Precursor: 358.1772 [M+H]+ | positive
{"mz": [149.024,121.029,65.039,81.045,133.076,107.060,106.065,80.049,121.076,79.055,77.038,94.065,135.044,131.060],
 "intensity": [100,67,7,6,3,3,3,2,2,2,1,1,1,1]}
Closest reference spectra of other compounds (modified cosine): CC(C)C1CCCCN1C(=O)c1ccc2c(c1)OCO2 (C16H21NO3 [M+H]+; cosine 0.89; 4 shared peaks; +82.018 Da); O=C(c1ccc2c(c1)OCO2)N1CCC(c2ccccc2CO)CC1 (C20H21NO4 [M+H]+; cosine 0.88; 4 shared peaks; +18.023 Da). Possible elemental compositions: C12H20F5N7 (-0.3 ppm), C19H23N3O4 (+3.0 ppm), C17H25F2N3OS (+3.6 ppm), C14H29FNO6P (-4.8 ppm), C14H24ClN7O2 (+5.4 ppm); 53 CHNOPSFCl formulas within 10 ppm. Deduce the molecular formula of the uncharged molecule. C19H23N3O4. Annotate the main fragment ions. 149.024 C8H5O3+, 133.076 C8H9N2+, 121.029 C7H5O2+, 81.045 C4H5N2+, 65.039 C5H5+. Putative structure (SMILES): CC(C)n1cc(C2CN(C(=O)c3ccc4c(c3)OCO4)CC2CO)cn1. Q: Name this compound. [(3S,4R)-1-(1,3-dioxaindane-5-carbonyl)-4-[1-(propan-2-yl)-1H-pyrazol-4-yl]pyrrolidin-3-yl]methanol. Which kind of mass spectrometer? Bruker timsTOF Pro 2. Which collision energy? 60 eV. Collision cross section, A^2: 191.7.
